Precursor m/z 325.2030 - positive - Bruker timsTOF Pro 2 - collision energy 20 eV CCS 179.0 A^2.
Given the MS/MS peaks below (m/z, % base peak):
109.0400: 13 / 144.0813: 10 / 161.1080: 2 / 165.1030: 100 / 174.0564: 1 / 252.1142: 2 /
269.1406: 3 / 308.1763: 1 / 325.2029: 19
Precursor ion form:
[M+H]+
Neutral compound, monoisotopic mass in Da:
324.1950
Give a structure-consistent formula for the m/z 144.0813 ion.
C10H10N+
Anyone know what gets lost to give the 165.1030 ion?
C10H12N2
Give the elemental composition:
C19H24N4O
Best-matching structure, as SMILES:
CCC(C)n1ncc(C(=O)NCCc2c[nH]c3ccccc23)c1C
